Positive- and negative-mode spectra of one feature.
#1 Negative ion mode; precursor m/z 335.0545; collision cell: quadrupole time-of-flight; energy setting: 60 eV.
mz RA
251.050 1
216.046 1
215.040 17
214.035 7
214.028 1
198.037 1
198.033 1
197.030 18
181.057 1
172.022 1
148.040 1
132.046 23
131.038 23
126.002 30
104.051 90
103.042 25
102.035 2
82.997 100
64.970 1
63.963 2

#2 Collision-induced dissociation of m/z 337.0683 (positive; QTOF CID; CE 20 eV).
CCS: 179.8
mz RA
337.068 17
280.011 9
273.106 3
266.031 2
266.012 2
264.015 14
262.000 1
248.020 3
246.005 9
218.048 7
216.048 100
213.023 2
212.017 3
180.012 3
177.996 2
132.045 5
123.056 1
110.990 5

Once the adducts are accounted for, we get 336.0618 from 335.0545 as [M-H]-, 336.0610 from 337.0683 as [M+H]+.
- Chemical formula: C15H16N2O3S2
- Interpreted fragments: from the [M-H]- precursor, 132.046 C8H6NO-, 131.038 C8H5NO-, 126.002 C5H4NOS-, 104.051 C7H6N-, 82.997 C4H3S-
- Structure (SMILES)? Cc1c(NC(=O)c2ccsc2)cccc1S(=O)(=O)NC1CC1
